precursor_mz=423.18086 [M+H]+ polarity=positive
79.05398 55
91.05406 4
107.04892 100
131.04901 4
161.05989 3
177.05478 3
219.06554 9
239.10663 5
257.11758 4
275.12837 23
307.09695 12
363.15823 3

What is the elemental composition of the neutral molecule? C25H26O6
Give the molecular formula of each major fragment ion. 307.09695 C19H15O4+, 275.12837 C16H19O4+, 257.11758 C16H17O3+, 239.10663 C16H15O2+, 219.06554 C12H11O4+, 131.04901 C9H7O+, 91.05406 C7H7+, 79.05398 C6H7+
Marker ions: 91.05406 = benzyl/tropylium
Natural-product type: Shikimates and Phenylpropanoids; Coumarins
Compound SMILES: CC1Oc2c(c(O)c3c(c2C(CC(=O)O)c2ccccc2)OC(C)(C)C=C3)C(=O)C1C
Best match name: 3-[(7S,8S)-5-hydroxy-2,2,7,8-tetramethyl-6-oxo-7,8-dihydropyrano[3,2-g]chromen-10-yl]-3-phenylpropanoic acid
Known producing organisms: Calophyllum polyanthum, Calophyllum membranaceum, Calophyllum chapelieri, Calophyllum calaba and others
Instrument: Orbitrap ID-X
CE: 60% (normalized)
